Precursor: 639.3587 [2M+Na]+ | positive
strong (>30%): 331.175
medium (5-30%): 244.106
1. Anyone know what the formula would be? C15H24N4O3
2. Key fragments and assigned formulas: 331.175 C15H24N4NaO3+, 244.106 C11H15N3NaO2+
3. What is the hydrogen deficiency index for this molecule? 6
4. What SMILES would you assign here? COc1nccnc1CN1CCCC(O)(CC(=O)N(C)C)C1
5. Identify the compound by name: 2-{3-hydroxy-1-[(3-methoxypyrazin-2-yl)methyl]piperidin-3-yl}-N,N-dimethylacetamide
6. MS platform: Bruker timsTOF Pro 2
7. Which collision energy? 20/40/60 eV combined
8. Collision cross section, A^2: 248.6
